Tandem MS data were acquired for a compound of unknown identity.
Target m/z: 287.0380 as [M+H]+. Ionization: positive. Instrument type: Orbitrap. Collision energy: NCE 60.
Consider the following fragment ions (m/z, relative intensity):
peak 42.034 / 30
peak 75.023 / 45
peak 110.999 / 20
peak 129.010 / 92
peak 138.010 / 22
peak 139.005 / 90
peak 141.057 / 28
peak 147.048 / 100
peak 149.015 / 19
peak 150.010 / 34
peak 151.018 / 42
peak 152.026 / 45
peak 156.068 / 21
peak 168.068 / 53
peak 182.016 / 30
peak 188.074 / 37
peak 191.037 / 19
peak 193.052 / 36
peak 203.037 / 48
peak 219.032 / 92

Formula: C12H9ClF2N2O2
Smiles: Cc1nn(-c2cccc(Cl)c2)c(C(F)F)c1C(=O)O
Name: 1-(3-chlorophenyl)-5-(difluoromethyl)-3-methyl-1H-pyrazole-4-carboxylic acid
